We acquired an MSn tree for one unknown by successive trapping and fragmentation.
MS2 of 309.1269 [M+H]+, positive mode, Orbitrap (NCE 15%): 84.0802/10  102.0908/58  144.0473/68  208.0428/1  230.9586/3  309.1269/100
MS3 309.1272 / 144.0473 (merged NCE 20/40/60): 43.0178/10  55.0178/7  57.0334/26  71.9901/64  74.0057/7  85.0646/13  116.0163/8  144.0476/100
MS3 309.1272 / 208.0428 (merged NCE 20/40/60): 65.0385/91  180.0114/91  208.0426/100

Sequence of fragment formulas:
C15H21N2O3S+, minus C9H11NO2 gives C6H10NOS+
C15H21N2O3S+, minus C5H11NO gives C10H10NO2S+
{"formula": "C15H20N2O3S", "smiles": "CCOC(=O)c1ccc(NC(=S)N2CCC(O)CC2)cc1"}
